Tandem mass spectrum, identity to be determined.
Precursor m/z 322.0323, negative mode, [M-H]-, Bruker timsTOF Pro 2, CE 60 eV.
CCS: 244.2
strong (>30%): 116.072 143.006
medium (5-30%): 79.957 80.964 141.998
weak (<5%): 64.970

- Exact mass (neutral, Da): 323.0394
- Top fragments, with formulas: 143.006 C7H5ClF-, 116.072 C5H10NO2-, 79.957 O3S-
- Any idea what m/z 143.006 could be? C7H5ClF-
- Fragment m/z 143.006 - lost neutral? C5H9NO4S
- Formula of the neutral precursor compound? C12H15ClFNO4S
- Any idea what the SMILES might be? c1(Cl)ccc(F)cc1CS(=O)(=O)N(CCC)CC(=O)O
- Give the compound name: 2-[N-propyl(2-chloro-5-fluorophenyl)methanesulfonamido]acetic acid
